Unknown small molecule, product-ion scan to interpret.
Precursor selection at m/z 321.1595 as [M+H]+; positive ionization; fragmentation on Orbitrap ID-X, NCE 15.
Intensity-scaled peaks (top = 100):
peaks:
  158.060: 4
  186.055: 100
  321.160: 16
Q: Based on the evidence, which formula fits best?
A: C20H20N2O2
Q: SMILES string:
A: Cc1cc(C)c(NC(=O)COc2cccc3cccnc23)c(C)c1
